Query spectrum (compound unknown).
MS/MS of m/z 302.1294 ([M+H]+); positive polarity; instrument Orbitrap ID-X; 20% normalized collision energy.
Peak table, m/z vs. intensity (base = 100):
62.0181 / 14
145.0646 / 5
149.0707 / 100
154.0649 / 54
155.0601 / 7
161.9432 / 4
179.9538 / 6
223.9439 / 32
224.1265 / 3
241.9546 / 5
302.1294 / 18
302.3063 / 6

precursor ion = C19H16N3O+
fragments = 154.0649 C11H8N+, 149.0707 C8H9N2O+
formula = C19H15N3O
rdbe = 14
smiles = Cc1cc(C)n(N=Cc2ccc3ccccc3c2)c(=O)c1C#N
